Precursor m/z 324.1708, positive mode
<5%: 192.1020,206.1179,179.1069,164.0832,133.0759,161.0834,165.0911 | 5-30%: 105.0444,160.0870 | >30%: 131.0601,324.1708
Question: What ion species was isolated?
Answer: [M+H]+
Question: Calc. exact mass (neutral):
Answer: 323.1634
Question: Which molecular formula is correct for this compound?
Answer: C19H21N3O2
Question: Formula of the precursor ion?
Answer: C19H22N3O2+
Question: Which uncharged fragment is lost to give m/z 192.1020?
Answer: C8H8N2
Question: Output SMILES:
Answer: COc1cc2c(cc1OC)CN(Cc1cn3ccccc3n1)CC2
Question: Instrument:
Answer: Orbitrap ID-X
Question: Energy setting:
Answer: NCE 20/45/60 merged
